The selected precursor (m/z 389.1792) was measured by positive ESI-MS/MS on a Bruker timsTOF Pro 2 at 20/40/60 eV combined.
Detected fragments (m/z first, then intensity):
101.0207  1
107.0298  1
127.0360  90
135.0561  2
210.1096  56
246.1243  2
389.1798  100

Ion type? [M+H]+
Candidate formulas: C15H28N6O2S2 (+1.0 ppm), C20H22F2N4O2 (+2.2 ppm), C15H25FN6O3S (+6.8 ppm), C13H27F2N4O5P (+8.3 ppm); 101 CHNOPSFCl formulas within 10 ppm
Based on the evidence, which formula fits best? C20H22F2N4O2
Major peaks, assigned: 210.1096 C12H14F2N+; 127.0360 C7H5F2+
Best-matching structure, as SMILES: Cc1cc(C(=O)NC2CCCN(Cc3c(F)cccc3F)C2)ncc1C(N)=O
State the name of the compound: N2-{1-[(2,6-difluorophenyl)methyl]piperidin-3-yl}-4-methylpyridine-2,5-dicarboxamide
